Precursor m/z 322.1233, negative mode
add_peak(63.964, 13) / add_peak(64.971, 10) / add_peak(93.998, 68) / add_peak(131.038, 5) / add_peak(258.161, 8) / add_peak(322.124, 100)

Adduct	[M-H]-
Neutral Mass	323.1304
Formula	C15H21N3O3S
Rdbe	7
Smiles	CNS(=O)(=O)C1CCCN(Cc2ccc(C#N)c(OC)c2)C1
Name	1-[(4-cyano-3-methoxyphenyl)methyl]-N-methylpiperidine-3-sulfonamide
Instrument	Bruker timsTOF Pro 2
Collision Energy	stepped 20/40/60 eV
Ccs	173.1
